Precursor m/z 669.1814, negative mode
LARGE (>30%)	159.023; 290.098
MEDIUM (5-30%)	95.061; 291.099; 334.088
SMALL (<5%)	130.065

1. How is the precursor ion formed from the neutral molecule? [2M-H]-
2. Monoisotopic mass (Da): 335.0940
3. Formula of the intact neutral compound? C15H17N3O4S
4. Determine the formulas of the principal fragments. 159.023 C5H7N2O2S-; 130.065 C9H8N-; 95.061 C5H7N2-
5. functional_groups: carboxylic acid, aniline nitrogen, sulfonamide, benzene ring, pyrazole
6. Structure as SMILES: CCn1cc(S(=O)(=O)N2CC(CC(=O)O)c3ccccc32)cn1
7. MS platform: Bruker timsTOF Pro 2
8. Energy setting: 60 eV
9. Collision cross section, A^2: 239.5
